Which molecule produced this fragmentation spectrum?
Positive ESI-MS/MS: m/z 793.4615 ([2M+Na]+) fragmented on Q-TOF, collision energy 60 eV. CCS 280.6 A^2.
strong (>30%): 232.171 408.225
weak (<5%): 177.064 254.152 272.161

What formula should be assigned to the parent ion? C44H62N6NaO6+. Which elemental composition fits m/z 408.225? C22H31N3NaO3+. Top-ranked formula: C22H31N3O3. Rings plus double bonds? 9. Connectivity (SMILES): CCc1cccc(OCCN2CCCCC2c2nnc(C3CCOCC3)o2)c1.
